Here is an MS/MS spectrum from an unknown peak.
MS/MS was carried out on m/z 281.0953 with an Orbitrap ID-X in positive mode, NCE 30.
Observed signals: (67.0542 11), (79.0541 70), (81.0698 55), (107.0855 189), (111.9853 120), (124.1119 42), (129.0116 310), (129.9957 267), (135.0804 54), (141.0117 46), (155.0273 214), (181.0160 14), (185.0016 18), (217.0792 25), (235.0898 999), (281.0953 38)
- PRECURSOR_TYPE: [M+H]+
- What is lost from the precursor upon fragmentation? CH2O2 (formic acid (or H2O + CO)) to 235.0898
- What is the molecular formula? C13H16N2O3S
- SMILES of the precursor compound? O=C(O)C1CC2CCCCC2N1C(=O)c1cscn1
